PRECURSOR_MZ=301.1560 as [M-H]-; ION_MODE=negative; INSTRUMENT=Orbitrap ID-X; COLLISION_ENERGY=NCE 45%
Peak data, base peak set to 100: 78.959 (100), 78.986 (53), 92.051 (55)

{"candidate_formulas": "C8H24FN6O3P (+0.4 ppm), C17H22N2O3 (+0.8 ppm), C12H25F3N2OS (-2.3 ppm), C14H23FN2O4 (-3.0 ppm); 12 CHNOPSFCl formulas within 5 ppm", "formula": "C17H22N2O3", "groups": "carboxylic acid; lactam; tertiary amine; benzene ring; piperidine", "smiles": "O=C(O)C1CCCN(C2CCCN(c3ccccc3)C2=O)C1"}
